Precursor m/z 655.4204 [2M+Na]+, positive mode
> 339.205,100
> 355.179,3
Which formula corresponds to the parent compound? C19H28N2O2
What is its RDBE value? 7
Instrument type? Bruker timsTOF Pro 2
Collision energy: 20/40/60 eV combined
CCS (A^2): 245.9
